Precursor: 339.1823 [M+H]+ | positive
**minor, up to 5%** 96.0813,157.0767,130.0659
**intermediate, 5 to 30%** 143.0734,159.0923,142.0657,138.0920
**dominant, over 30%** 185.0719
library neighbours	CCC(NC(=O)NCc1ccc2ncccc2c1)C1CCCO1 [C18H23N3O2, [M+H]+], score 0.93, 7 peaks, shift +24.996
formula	C19H22N4O2
groups	urea; benzene ring; pyridine
smiles	CCC(NC(=O)NCc1ccc2ncccc2c1)c1c(C)noc1C
instrument	Bruker timsTOF Pro 2
collision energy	40 eV
ccs	174.7
